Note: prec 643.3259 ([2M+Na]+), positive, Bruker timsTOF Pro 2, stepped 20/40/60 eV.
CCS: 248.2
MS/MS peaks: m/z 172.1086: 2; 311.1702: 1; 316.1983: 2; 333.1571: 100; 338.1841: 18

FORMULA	C19H22N2O2
FRAGMENTS	333.1571 C19H22N2NaO2+
RDBE	10
